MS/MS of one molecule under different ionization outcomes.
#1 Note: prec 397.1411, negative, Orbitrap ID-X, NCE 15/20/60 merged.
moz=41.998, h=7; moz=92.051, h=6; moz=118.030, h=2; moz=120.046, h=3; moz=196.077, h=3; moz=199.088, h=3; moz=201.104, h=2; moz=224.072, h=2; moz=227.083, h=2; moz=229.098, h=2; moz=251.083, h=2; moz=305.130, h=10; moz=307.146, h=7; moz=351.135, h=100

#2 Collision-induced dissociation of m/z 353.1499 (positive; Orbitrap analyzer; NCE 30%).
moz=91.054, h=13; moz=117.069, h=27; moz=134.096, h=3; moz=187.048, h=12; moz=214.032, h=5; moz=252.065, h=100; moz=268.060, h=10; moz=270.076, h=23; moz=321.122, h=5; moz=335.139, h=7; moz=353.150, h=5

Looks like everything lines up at 352.1429 from 397.1411 as [M+HCOO]-; 352.1426 from 353.1499 as [M+H]+ neutral.
Question: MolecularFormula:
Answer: C20H20N2O4
Question: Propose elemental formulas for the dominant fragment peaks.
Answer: from the [M+H]+ precursor, 335.139 C20H19N2O3+; 270.076 C15H12NO4+; 268.060 C15H10NO4+; 252.065 C15H10NO3+; 91.054 C7H7+
Question: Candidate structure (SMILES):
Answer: O=C(O)c1cccc(C(=O)Nc2cccc(C(=O)N3CCCCC3)c2)c1
